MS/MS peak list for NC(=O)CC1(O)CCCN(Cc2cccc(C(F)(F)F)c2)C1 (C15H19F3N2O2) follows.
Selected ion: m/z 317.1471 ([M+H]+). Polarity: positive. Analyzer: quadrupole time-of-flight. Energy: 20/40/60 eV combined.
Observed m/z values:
m/z = 109.045 159.043 254.116 299.138 317.148
Relative = 164 1000 358 471 629
annotation = - [C8H6F3+] [C14H15F3N+] [C15H18F3N2O+] [C15H20F3N2O2+]
CCS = 169.7
